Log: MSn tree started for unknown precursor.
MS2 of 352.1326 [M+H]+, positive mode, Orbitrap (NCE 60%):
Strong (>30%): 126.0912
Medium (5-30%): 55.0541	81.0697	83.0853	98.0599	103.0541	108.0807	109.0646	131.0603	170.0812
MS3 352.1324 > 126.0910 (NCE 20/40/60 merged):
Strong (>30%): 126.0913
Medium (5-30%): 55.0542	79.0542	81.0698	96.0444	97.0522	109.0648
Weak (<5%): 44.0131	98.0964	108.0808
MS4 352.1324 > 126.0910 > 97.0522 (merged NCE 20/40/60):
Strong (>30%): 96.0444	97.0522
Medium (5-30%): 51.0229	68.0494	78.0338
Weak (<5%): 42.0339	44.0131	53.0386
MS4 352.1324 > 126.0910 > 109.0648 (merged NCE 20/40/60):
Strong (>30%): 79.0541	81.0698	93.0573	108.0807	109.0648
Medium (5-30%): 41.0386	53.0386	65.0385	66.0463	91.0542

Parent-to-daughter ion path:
C16H22N3O4S+ -(C9H10N2O3S)-> C7H12NO+ -(C2H5)-> C5H7NO+
C16H22N3O4S+ -(C9H10N2O3S)-> C7H12NO+ -(H3N)-> C7H9O+
From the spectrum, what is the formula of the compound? C16H21N3O4S
Identify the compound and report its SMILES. CCC1=C(C)CN(C(=O)NCCc2ccc(S(N)(=O)=O)cc2)C1=O
